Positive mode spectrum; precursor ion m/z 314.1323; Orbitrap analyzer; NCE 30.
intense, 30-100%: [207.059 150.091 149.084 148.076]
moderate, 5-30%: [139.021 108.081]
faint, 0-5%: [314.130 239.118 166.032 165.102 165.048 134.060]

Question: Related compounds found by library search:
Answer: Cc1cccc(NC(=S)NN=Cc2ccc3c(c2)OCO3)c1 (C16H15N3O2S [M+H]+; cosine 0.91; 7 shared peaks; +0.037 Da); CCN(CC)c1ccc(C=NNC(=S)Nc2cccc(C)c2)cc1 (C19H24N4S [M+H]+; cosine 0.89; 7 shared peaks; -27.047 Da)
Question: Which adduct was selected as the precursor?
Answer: [M+H]+
Question: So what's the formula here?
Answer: C17H19N3OS
Question: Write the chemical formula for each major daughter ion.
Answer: 207.059 C10H11N2OS+, 149.084 C9H11NO+, 148.076 C9H10NO+
Question: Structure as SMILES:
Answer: COc1ccc(C(C)=NNC(=S)Nc2cccc(C)c2)cc1
Question: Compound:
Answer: (2E)-2-[1-(4-methoxyphenyl)ethylidene]-N-(3-methylphenyl)hydrazinecarbothioamide
